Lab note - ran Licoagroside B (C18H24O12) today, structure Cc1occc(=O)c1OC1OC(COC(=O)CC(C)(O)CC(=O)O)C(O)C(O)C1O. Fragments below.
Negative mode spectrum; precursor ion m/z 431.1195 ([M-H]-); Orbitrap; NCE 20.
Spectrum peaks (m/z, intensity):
strong (>30%): 57.034 99.045 125.024
medium (5-30%): 59.013 101.024 161.045
weak (<5%): 71.013 143.035 203.055 329.086 431.118
